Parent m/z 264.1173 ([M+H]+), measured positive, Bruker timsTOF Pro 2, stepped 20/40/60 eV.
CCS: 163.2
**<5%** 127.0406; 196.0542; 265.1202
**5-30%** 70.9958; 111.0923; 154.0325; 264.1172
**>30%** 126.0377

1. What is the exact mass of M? 263.1092
2. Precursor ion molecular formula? C13H18N3OS+
3. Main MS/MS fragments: 126.0377 C6H8NS+; 111.0923 C6H11N2+
4. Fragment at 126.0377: C6H8NS+
5. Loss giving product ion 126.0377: C7H10N2O
6. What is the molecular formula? C13H17N3OS
7. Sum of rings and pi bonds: 7
8. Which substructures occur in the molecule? thiazole
9. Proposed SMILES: c1(Cc2csc(CC)n2)nc(C2CCCC2)no1
